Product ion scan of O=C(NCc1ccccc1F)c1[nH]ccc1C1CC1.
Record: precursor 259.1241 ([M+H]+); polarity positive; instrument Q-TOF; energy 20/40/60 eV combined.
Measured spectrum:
ABUNDANT at m/z 109.046.
LESS ABUNDANT at m/z 83.030, 106.066, 134.061, 216.119, 259.125.
LOW ABUNDANCE at m/z 77.039, 79.055, 80.050, 108.081, 136.077, 202.067.
Collision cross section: 155.5
